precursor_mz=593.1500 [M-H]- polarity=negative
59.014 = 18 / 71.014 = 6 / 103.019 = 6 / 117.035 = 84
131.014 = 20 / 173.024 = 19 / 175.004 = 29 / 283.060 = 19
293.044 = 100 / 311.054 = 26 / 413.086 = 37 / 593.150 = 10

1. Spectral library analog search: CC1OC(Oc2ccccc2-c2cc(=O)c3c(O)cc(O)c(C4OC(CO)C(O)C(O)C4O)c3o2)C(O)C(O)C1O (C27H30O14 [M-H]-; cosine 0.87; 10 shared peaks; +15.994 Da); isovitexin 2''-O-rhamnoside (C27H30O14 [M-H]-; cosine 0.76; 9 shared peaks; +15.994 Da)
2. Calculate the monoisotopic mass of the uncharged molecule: 594.1585
3. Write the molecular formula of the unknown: C27H30O15
4. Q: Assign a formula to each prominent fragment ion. 413.086 C21H17O9-; 311.054 C17H11O6-; 293.044 C17H9O5-; 283.060 C16H11O5-; 175.004 C9H3O4-; 173.024 C10H5O3-; 131.014 C8H3O2-; 59.014 C2H3O2-
5. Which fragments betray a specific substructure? 59.014 = acetate or sugar cross-ring ion
6. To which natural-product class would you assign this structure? Shikimates and Phenylpropanoids > Flavonoids
7. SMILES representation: O=c1cc(-c2ccc(O)cc2)oc2c(C3OC(CO)C(O)C(O)C3OC3OC(CO)C(O)C(O)C3O)c(O)cc(O)c12
8. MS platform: Orbitrap ID-X, MSn scans merged into one pseudo-MS2
9. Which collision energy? merged NCE 20/30/40/60
